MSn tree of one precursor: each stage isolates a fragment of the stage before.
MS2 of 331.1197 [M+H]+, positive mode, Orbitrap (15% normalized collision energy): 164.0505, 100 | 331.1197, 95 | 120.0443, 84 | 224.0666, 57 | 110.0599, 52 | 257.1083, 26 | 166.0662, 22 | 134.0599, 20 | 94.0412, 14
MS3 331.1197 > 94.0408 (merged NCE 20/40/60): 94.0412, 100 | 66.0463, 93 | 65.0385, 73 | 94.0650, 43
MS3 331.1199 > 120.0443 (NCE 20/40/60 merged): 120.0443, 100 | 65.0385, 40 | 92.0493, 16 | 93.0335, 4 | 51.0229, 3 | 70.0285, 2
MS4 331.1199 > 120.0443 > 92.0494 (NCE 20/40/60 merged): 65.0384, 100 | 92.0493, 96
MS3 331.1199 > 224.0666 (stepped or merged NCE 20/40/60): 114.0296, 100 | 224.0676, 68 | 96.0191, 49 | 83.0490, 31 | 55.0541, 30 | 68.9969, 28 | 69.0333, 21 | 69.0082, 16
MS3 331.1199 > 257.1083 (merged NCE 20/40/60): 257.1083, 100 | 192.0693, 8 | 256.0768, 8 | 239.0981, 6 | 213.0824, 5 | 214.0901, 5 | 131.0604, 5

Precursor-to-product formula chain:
C16H16FN4O3+ -(C9H10FN3O2)-> C7H6NO+ -(CO)-> C6H6N+
Formula: C16H15FN4O3
Smiles: c1(C)c(F)cccc1NC(=O)c1cn(CC(O)c2ccco2)nn1
